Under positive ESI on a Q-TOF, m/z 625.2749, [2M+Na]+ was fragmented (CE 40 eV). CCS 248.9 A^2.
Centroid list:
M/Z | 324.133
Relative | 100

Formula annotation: C16H19N3O3
Which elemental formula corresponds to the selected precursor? C32H38N6NaO6+
Write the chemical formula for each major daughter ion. 324.133 C16H19N3NaO3+
